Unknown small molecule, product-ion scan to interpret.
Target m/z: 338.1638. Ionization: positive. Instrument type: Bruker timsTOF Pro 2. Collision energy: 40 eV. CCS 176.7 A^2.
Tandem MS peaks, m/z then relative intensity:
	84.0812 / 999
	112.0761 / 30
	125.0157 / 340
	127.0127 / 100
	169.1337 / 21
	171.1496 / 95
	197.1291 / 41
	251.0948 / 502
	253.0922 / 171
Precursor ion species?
[M+H]+
What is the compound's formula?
C17H24ClN3O2
2D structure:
O=C(NCc1cccc(Cl)c1)N1CCCC1CN1CCOCC1
